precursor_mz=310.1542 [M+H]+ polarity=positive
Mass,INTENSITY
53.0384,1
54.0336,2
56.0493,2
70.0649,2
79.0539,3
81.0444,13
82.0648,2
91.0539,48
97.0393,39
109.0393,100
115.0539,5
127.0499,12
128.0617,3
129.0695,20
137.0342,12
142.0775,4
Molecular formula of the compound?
C18H19N3O2
Annotate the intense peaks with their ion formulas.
129.0695 C10H9+, 109.0393 C5H5N2O+, 97.0393 C4H5N2O+, 91.0539 C7H7+, 81.0444 C4H5N2+
Key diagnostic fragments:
91.0539 = benzyl/tropylium
What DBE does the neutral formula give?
11
Canonical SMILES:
C1C(c2ccccc2)CC12CN(C(=O)Cn1ncccc1=O)C2
Instrument:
Orbitrap ID-X
CE:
NCE 60
